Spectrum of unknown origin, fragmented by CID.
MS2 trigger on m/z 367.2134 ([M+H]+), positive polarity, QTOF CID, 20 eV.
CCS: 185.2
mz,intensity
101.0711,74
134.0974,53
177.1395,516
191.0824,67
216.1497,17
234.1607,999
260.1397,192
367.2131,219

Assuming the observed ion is [M+H]+, M is 367.2134 - 1.0073 = 366.2061 Da.
At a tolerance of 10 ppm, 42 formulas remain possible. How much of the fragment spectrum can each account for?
C14H26N10S -0.4 ppm, 100%
C21H26N4O2 +1.5 ppm, 100%
C16H27ClN8 +3.8 ppm, 100%
No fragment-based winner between C21H26N4O2 and C14H26N10S; C21H26N4O2 is assigned (+1.5 ppm, RDBE 11).
Going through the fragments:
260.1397 C14H18N3O2+, loss of C7H9N
234.1607 C13H20N3O+, loss of C8H7NO
191.0824 C10H11N2O2+, loss of C11H16N2
177.1395 C11H17N2+, loss of C10H10N2O2
134.0974 C9H12N+, loss of C12H15N3O2
101.0711 C4H9N2O+, loss of C17H18N2O
Identification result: 1-benzyl-3-[2-(4-methyl-2-phenylpiperazin-1-yl)-2-oxoethyl]urea (C21H26N4O2) with SMILES CN1CCN(C(=O)CNC(=O)NCc2ccccc2)C(c2ccccc2)C1.
